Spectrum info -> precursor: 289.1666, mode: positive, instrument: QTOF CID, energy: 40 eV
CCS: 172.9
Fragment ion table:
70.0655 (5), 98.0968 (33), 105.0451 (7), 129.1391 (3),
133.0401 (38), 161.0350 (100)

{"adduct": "[M+H]+", "neutral_mass": "288.1586", "formula": "C15H20N4O2", "rdbe": "8", "smiles": "CN1CCC(N(C)C(=O)c2ccc3[nH]c(=O)[nH]c3c2)CC1"}
